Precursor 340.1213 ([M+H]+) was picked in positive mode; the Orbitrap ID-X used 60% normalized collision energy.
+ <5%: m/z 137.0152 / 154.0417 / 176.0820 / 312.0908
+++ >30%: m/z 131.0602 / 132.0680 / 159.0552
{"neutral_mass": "339.1138", "candidate_formulas": "C10H20F3NO8 (-0.2 ppm), C19H18ClN3O (+0.5 ppm), C14H18ClF4N3 (+4.4 ppm); 33 CHNOPSFCl formulas within 5 ppm", "formula": "C19H18ClN3O", "smiles": "c1cc(C2(NC(=O)Cc3c[nH]c4ncccc34)CCC2)ccc1Cl", "name": "N-[1-(4-chlorophenyl)cyclobutyl]-2-{1H-pyrrolo[2,3-b]pyridin-3-yl}acetamide"}
